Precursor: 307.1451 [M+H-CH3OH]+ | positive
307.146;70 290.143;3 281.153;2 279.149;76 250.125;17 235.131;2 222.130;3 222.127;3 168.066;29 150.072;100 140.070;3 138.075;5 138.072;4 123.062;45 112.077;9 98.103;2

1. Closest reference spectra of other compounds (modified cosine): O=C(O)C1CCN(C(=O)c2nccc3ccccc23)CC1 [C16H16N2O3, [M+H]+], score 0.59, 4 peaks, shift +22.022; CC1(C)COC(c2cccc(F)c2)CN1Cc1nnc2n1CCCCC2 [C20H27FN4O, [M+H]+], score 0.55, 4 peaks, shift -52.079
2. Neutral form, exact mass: 338.1642
3. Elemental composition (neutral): C17H23FN2O4
4. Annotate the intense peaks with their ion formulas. 279.149 C15H20FN2O2+; 250.125 C14H17FNO2+; 168.066 C8H10NO3+; 150.072 C9H9FN+; 123.062 C8H8F+
5. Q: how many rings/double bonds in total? 7
6. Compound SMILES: COCc1cc(CNC(=O)CN2CCCCC(O)C2=O)ccc1F
7. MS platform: Bruker timsTOF Pro 2
8. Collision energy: 20 eV
9. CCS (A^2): 159.7
